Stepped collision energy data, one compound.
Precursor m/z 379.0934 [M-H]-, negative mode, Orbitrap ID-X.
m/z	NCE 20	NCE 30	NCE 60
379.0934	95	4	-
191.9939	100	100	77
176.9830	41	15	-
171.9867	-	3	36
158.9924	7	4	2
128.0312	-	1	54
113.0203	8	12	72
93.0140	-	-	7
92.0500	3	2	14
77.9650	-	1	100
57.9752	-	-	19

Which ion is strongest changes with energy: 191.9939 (C6H4F2NO2S-) at the low end, 77.9650 (NO2S-) at the high end.
Q: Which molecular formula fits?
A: C18H18F2N2O3S
Q: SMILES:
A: O=C(Nc1ccccc1)C1CCN(S(=O)(=O)c2cccc(F)c2F)CC1
